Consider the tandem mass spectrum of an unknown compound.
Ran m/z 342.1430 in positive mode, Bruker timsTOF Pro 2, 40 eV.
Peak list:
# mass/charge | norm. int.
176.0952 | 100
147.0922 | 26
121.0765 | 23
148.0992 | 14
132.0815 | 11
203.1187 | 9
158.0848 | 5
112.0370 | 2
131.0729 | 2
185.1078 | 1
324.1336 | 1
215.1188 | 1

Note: [M+H]+ assumed; M = 342.1430 - 1.0073 = 341.1357 Da.
Elemental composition C16H18F3N3O2 (+1.8 ppm, RDBE 8), picked from 56 formulas within 10 ppm.
Top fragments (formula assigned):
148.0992 C9H12N2+, loss of C7H7F3NO2
147.0922 C9H11N2+, loss of C7H8F3NO2
121.0765 C7H9N2+, loss of C9H10F3NO2
The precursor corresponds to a C16H18F3N3O2 species with structure O=C1CCCc2cc(NC3CCN(CC(F)(F)F)C3=O)ccc2N1.
No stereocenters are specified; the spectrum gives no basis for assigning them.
